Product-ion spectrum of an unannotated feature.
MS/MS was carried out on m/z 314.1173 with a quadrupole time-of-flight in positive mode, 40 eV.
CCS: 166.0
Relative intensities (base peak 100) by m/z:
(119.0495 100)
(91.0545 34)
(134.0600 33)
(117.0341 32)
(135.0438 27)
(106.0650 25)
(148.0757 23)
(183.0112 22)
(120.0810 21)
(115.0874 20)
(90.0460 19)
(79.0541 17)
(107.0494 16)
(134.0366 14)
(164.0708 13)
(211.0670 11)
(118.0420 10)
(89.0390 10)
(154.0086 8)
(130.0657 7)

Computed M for [M+H]+: 314.1173 - 1.0073 = 313.1100
47 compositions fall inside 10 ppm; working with C13H19N3O4S (+1.3 ppm; RDBE 6).
Annotated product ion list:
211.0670 C10H13NO2S+, loss of C3H7N2O2
183.0112 C8H7O3S+, loss of C5H13N3O
134.0600 C8H8NO+, loss of C5H12N2O3S
119.0495 C8H7O+, loss of C5H13N3O3S
117.0341 C8H5O+, loss of C5H15N3O3S
115.0874 C5H11N2O+, loss of C8H9NO3S
106.0650 C7H8N+, loss of C6H12N2O4S
91.0545 C7H7+, loss of C6H13N3O4S
90.0460 C7H6+, loss of C6H14N3O4S
Fragments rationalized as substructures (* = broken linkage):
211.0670 *CN(CC)S(=O)(=O)c1ccc(C)c(*)c1
183.0112 *C(=O)c1cc(S(*)(=O)=O)ccc1C
134.0600 *c1ccc(C)c(C(N)=O)c1
119.0495 *C(=O)c1cc(*)ccc1C
What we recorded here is 5-{ethyl[(methylcarbamoyl)methyl]sulfamoyl}-2-methylbenzamide, with formula C13H19N3O4S and SMILES CCN(CC(=O)NC)S(=O)(=O)c1ccc(C)c(C(N)=O)c1.
